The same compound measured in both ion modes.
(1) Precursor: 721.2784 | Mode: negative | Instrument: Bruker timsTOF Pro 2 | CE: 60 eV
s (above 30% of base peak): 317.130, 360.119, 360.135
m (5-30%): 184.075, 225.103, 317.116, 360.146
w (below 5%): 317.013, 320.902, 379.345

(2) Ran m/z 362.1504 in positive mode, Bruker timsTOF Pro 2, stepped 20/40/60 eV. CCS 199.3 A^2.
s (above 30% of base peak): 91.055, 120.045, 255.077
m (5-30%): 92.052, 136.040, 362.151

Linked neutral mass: 361.1428 from 721.2784 as [2M-H]-, 361.1431 from 362.1504 as [M+H]+
{"formula": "C21H19N3O3", "fragments": "from the [2M-H]- precursor, 360.135 C21H18N3O3-; 225.103 C14H13N2O-", "smiles": "Cc1cc(=O)[nH]cc1C(=O)Nc1ccc(C(=O)NCc2ccccc2)cc1"}
